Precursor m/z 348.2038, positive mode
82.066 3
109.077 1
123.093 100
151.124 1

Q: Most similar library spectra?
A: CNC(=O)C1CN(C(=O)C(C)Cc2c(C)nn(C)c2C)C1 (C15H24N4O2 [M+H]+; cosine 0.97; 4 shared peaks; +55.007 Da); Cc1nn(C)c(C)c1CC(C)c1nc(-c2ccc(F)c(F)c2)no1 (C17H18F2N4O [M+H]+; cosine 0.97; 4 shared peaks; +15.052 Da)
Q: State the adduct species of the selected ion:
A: [M+H]+
Q: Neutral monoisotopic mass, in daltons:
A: 347.1957
Q: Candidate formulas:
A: C17H25N5O3 (+2.3 ppm), C14H29ClF3N3O (+4.0 ppm), C11H26N9O2P (+5.2 ppm), C17H25F4N3 (-5.6 ppm), C16H29NO7 (+6.1 ppm); 23 CHNOPSFCl formulas within 10 ppm
Q: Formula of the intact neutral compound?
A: C17H25N5O3
Q: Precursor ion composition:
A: C17H26N5O3+
Q: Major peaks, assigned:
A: 123.093 C7H11N2+
Q: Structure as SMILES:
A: Cc1noc(COC2CN(C(=O)C(C)Cc3c(C)nn(C)c3C)C2)n1
Q: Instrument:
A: Bruker timsTOF Pro 2
Q: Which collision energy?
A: 60 eV
Q: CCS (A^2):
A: 174.6
